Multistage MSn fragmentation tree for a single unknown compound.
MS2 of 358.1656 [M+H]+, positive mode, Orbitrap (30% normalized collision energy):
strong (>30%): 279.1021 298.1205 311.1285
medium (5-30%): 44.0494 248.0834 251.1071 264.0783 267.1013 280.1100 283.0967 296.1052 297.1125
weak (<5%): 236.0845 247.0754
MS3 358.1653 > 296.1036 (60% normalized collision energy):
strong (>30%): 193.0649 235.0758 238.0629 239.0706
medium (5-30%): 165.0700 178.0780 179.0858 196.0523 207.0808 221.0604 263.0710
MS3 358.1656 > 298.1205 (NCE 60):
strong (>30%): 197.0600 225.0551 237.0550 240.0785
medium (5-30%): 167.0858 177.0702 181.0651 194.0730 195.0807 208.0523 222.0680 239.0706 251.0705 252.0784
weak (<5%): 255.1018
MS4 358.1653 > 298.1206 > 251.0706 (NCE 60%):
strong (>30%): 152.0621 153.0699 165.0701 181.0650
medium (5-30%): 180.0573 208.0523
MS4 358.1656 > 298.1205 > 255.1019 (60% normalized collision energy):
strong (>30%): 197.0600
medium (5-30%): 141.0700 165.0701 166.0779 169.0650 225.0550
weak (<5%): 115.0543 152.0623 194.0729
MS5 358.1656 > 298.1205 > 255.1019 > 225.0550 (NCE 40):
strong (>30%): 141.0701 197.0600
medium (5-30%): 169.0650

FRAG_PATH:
C20H24NO5+ -(C2H8NO)-> C18H16O4+
C20H24NO5+ -(C2H6NO)-> C18H18O4+ -(C2H7O)-> C16H11O3+
C20H24NO5+ -(C2H6NO)-> C18H18O4+ -(C2H3O)-> C16H15O3+ -(C2H6)-> C14H9O3+
1. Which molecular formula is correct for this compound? C20H23NO5
2. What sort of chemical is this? Alkaloids and derivatives / Aporphines
3. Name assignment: Rogersine beta-N-oxide
4. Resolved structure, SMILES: COc1cc2c(cc1O)CC1c3c(cc(OC)c(OC)c3-2)CC[N+]1(C)[O-]
